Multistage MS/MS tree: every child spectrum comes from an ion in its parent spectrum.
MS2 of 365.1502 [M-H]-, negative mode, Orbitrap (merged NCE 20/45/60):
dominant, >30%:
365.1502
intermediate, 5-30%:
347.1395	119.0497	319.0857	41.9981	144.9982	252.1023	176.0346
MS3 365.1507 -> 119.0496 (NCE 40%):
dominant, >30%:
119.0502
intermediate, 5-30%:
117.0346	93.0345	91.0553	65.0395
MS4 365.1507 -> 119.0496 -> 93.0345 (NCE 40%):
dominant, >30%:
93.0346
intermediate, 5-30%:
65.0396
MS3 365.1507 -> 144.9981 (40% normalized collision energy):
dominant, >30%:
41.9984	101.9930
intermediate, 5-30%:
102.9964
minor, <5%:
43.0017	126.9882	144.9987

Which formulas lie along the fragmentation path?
C21H21N2O4- -(C13H14N2O3)-> C8H7O- -(C2H2)-> C6H5O-
Predicted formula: C21H22N2O4. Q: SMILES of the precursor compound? Cc1c(NC(=O)c2ccc3c(c2)CCO3)cccc1C(=O)N1CCOCC1.
